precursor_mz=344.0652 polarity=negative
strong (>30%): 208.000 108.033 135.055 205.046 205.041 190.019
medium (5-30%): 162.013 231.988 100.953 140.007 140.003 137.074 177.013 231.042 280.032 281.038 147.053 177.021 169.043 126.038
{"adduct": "[M-H]-", "neutral_mass": "345.0718", "candidate_formulas": "C15H15N5OS2 (+2.0 ppm), C14H17ClFN3O2S (+3.1 ppm), C15H15F3NO3P (-4.9 ppm); 92 CHNOPSFCl formulas within 10 ppm", "formula": "C15H15N5OS2", "rdbe": "11", "smiles": "CCCc1cc(O)nc(SCc2csc(-c3ncccn3)n2)n1", "instrument": "Bruker timsTOF Pro 2", "collision_energy": "60 eV", "ccs": "190.8"}
